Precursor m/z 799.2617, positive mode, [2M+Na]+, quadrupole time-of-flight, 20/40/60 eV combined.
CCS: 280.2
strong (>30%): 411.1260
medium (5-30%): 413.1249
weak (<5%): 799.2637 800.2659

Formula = C22H20N4OS
Rdbe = 15
